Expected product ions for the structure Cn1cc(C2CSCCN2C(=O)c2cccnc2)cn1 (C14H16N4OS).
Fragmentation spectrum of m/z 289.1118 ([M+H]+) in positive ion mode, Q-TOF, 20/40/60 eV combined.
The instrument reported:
       No.        m/z  Rel. Int.
--------------------------------
         1    289.112       1000
         2    182.076        662
         3    135.056        474
         4    106.030        286
         5    108.045        257
         6    181.044        252
         7    188.083        197
         8     78.035        175
